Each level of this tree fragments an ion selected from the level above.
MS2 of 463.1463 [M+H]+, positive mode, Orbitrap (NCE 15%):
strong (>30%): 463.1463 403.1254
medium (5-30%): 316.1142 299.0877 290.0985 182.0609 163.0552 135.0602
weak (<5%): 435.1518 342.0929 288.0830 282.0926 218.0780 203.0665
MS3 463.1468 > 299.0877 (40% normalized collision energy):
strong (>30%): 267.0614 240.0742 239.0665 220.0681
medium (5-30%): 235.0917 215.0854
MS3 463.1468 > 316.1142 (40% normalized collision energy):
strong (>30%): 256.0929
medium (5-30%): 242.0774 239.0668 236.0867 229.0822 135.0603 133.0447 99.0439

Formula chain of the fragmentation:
C26H21F2N2O4+ -(C8H8N2O2)-> C18H13F2O2+
C26H21F2N2O4+ -(C8H5NO2)-> C18H16F2NO2+
{"formula": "C26H20F2N2O4", "smiles": "COC(=O)C1NC(c2ccc(F)cc2)(c2ccc(F)cc2)C2C(=O)N(c3ccccc3)C(=O)C12"}
